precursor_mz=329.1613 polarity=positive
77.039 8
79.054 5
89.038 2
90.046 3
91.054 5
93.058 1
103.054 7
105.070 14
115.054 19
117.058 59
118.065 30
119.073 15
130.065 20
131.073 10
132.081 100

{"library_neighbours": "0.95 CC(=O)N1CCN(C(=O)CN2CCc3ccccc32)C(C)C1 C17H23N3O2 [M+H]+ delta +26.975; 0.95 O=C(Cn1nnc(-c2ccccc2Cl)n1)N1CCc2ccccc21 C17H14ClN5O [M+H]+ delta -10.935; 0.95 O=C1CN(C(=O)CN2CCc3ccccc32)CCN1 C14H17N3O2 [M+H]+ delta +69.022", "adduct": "[M+H]+", "neutral_mass": "328.1535", "formula": "C17H20N4O3", "fragments": "132.081 C9H10N+, 118.065 C8H8N+, 117.058 C8H7N+", "rdbe": "10", "smiles": "C(=O)(CN1CCc2ccccc21)Nc1c(C(=O)OCC)cnn1C", "instrument": "Bruker timsTOF Pro 2", "collision_energy": "60 eV", "ccs": "176.7"}
